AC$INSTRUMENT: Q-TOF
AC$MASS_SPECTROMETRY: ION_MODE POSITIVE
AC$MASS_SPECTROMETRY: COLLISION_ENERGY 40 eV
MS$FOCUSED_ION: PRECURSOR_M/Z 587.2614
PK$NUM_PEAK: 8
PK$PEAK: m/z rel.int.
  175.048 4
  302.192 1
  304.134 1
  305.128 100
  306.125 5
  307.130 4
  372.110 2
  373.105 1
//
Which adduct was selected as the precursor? [2M+Na]+
If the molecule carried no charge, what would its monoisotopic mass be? 282.1368
Which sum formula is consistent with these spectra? C17H18N2O2
Translate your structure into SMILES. O=C(Cn1ccccc1=O)NC(c1ccccc1)C1CC1
